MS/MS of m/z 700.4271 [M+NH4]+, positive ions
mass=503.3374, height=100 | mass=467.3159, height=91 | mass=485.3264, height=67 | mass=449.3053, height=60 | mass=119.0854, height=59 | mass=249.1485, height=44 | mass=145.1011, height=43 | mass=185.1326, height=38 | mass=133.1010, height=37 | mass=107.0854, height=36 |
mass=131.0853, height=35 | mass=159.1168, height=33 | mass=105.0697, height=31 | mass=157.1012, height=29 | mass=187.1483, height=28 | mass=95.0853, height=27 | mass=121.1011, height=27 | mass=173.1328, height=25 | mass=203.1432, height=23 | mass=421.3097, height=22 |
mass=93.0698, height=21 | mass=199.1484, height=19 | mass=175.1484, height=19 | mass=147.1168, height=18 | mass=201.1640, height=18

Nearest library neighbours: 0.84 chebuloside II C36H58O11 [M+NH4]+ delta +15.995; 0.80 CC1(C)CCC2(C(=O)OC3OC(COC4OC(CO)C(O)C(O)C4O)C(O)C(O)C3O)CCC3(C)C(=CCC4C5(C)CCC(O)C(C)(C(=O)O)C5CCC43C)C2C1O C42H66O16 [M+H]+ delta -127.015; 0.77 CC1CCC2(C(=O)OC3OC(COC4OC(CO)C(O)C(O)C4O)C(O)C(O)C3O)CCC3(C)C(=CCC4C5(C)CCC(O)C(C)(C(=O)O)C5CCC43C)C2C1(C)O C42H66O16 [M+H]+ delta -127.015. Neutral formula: C36H58O12. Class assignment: Lipids and lipid-like molecules > Prenol lipids > Triterpenoids. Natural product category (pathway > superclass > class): Terpenoids; Triterpenoids. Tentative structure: CC1(C)CCC2(C(=O)OC3OC(CO)C(O)C(O)C3O)CCC3(C)C(=CCC4C5(C)CC(O)C(O)C(C)(CO)C5C(O)CC43C)C2C1O. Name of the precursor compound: Combreglucoside. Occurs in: Combretum quadrangulare, Combretum nigricans. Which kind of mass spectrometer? Orbitrap ID-X, MSn scans merged into one pseudo-MS2. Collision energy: merged NCE 15/20/40/60.
